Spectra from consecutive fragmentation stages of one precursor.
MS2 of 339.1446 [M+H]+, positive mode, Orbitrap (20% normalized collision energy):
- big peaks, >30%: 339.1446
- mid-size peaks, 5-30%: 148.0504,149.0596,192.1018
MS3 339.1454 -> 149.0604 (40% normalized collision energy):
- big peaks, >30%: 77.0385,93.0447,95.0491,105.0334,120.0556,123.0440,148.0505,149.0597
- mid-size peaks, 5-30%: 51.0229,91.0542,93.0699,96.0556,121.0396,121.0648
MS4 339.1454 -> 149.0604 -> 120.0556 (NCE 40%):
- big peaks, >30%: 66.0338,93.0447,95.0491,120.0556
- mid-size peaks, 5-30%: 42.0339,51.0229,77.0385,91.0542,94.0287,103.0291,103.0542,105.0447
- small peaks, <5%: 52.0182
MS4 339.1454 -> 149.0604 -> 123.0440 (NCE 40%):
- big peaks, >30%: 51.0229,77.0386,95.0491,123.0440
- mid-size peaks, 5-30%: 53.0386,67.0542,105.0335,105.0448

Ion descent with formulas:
C18H19N4O3+ -(C9H10N4O)-> C9H9O2+ -(C2H2)-> C7H7O2+
Formula	C18H18N4O3
Smiles	CCN(Cc1ccc2c(c1)OCCO2)C(=O)c1cnc2nc[nH]c2c1
